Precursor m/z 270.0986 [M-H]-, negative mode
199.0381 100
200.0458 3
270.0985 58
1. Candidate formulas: C8H14ClN9 (-0.7 ppm), C12H17NO6 (+1.1 ppm), C13H21NOS2 (-2.1 ppm), C6H18FN7S2 (+3.6 ppm), C13H13N5O2 (-3.9 ppm); 10 CHNOPSFCl formulas within 5 ppm
2. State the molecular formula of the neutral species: C13H13N5O2
3. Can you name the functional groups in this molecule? benzene ring, pyrimidine
4. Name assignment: Zaprinast
5. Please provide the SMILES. CCCOc1ccccc1-c1nc2[nH][nH]nc-2c(=O)n1
6. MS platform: Orbitrap ID-X
7. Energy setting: 20% (normalized)
